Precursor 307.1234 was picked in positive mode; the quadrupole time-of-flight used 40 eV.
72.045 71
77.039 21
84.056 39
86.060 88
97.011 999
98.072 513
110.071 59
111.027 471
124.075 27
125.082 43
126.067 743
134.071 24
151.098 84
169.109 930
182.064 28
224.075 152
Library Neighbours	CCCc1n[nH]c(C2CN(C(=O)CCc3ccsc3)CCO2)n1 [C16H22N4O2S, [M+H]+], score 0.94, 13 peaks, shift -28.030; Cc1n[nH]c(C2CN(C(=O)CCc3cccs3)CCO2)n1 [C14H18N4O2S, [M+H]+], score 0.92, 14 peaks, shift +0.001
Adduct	[M+H]+
Neutral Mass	306.1150
Formula	C14H18N4O2S
Groups	amide; morpholine; thiophene
Name	1-[2-(3-methyl-1H-1,2,4-triazol-5-yl)morpholin-4-yl]-3-(thiophen-3-yl)propan-1-one
Smiles	Cc1n[nH]c(C2CN(C(=O)CCc3ccsc3)CCO2)n1
